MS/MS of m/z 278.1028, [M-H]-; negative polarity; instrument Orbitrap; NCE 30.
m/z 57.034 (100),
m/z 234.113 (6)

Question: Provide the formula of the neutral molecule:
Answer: C14H17NO5
Question: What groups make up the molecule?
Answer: carboxylic acid, amide, methoxy, benzene ring, morpholine
Question: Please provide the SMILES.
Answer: COc1ccccc1C(=O)N1CCOCC1CC(=O)O
